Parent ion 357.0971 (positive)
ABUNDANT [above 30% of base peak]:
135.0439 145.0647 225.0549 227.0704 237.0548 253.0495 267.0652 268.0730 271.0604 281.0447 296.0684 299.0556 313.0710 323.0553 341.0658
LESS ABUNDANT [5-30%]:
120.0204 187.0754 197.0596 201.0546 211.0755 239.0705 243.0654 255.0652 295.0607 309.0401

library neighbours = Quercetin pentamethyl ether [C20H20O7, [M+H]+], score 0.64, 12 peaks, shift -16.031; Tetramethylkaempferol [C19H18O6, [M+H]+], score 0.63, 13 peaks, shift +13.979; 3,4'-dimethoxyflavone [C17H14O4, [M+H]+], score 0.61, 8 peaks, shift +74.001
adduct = [M+H]+
neutral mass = 356.0896
candidate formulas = C19H16O7 (+0.6 ppm), C14H19F3O5S (-2.0 ppm), C13H22Cl2N2O5 (-2.1 ppm), C14H16F4O6 (+4.3 ppm); 59 CHNOPSFCl formulas within 5 ppm
formula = C19H16O7
fragments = 341.0658 C18H13O7+, 323.0553 C18H11O6+, 313.0710 C17H13O6+, 299.0556 C16H11O6+, 296.0684 C17H12O5+, 281.0447 C16H9O5+, 268.0730 C16H12O4+, 267.0652 C16H11O4+
smiles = COc1ccc(-c2oc3cc4c(c(OC)c3c(=O)c2OC)OCO4)cc1
name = 7,9-dimethoxy-6-(4-methoxyphenyl)-[1,3]dioxolo[4,5-g]chromen-8-one
instrument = Orbitrap ID-X
collision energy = NCE 60
